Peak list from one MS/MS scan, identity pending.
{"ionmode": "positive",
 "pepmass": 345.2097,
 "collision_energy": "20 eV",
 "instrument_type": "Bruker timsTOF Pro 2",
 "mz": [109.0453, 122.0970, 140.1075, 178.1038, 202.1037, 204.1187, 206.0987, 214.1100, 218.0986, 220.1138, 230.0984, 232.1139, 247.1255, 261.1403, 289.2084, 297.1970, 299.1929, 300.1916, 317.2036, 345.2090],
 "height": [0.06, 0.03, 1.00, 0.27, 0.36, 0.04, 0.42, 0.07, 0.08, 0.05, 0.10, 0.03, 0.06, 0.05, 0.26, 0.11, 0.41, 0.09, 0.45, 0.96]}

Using [M+H]+, the arithmetic 345.2097 - 1.0073 gives 344.2024 Da for M.
Tolerance 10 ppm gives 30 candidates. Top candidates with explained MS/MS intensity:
C16H26F2N4O2 +0.1 ppm, 66%
C11H24N10O3 -2.5 ppm, 63%
C19H25FN4O +3.4 ppm, 98%
C9H23F3N10O +4.6 ppm, 94%
C14H28N6O2S +8.7 ppm, 73%
Consensus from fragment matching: C19H25FN4O (+3.4 ppm error, RDBE 9).
Assigned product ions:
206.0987 C12H13FNO+, loss of C7H13N3
178.1038 C11H13FN+, loss of C8H13N3O
109.0453 C7H6F+, loss of C12H20N4O; fluorobenzyl
Assigned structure CC(C)CCn1cc(C(=O)N2CCCC2Cc2ccc(F)cc2)nn1; molecular formula C19H25FN4O.
